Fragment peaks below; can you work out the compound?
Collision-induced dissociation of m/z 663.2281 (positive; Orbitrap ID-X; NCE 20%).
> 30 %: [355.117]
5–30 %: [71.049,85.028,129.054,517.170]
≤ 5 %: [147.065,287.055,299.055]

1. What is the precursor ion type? [M+H]+
2. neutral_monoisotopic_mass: 662.2211
3. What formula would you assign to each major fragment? 517.170 C26H29O11+; 355.117 C20H19O6+; 129.054 C6H9O3+; 85.028 C4H5O2+; 71.049 C4H7O+
4. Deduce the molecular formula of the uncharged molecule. C32H38O15
5. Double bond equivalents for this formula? 14
6. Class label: Flavonoids
7. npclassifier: Shikimates and Phenylpropanoids > Flavonoids > Flavonols
8. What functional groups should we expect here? phenol, alcohol, glycoside, benzene ring, prenyl
9. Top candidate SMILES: OC1C(O)C(CO)OC(Oc2cc(O)c3c(=O)c(OC4OC(C)C(O)C(O)C4O)c(-c4ccc(O)cc4)oc3c2CC=C(C)C)C1O
10. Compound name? Epimedoside A
11. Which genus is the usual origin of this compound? Epimedium
